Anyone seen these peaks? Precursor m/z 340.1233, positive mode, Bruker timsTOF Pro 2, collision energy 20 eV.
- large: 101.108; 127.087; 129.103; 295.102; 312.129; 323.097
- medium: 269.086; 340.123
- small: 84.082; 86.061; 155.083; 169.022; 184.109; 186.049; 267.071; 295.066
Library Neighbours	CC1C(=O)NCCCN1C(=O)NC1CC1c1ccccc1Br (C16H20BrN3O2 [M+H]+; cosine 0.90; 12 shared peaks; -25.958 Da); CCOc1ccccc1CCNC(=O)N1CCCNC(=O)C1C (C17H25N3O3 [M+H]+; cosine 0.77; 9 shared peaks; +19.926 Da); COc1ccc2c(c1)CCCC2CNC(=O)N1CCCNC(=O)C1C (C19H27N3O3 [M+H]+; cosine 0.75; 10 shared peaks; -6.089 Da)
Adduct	[M+H]+
Formula	C16H19ClFN3O2
Fragments	323.097 C16H17ClFN2O2+, 129.103 C6H13N2O+, 127.087 C6H11N2O+
Neutral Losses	H3N (ammonia) to 323.097
Groups	lactam; urea; benzene ring; aryl fluoride; aryl chloride
Smiles	CC1C(=O)NCCCN1C(=O)NC1CC1c1c(F)cccc1Cl
